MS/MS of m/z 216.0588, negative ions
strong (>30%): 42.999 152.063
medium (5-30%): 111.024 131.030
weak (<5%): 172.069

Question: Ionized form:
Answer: [M-H]-
Question: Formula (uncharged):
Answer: C8H9F2N3O2
Question: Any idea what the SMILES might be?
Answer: O=C(O)C1CCc2nnc(C(F)F)n2C1
Question: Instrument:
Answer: Orbitrap ID-X
Question: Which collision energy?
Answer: 60% (normalized)
